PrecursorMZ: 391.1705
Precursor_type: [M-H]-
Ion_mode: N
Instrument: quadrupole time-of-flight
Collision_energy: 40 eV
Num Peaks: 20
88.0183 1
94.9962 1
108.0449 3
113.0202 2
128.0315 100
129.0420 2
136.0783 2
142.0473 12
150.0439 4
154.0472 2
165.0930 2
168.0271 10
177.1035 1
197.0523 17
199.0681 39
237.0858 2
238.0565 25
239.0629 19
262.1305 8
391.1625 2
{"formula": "C18H22F2N6O2", "smiles": "Cc1c(C(=O)N(C)CC(=O)Nc2cc(F)cc(F)c2)nnn1C1CCNCC1"}
